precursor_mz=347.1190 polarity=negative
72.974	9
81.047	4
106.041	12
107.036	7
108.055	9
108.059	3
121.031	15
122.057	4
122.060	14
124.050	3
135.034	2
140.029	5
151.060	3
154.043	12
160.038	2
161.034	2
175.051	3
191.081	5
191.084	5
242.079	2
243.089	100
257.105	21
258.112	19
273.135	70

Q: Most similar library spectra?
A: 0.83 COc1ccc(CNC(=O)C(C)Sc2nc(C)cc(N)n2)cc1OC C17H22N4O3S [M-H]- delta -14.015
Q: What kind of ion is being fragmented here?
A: [M-H]-
Q: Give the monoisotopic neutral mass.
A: 348.1256
Q: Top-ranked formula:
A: C16H20N4O3S
Q: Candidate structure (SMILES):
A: COc1ccc(CNC(=O)CSc2nc(C)cc(N)n2)cc1OC
Q: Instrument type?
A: Bruker timsTOF Pro 2
Q: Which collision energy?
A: 40 eV
Q: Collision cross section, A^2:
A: 177.3
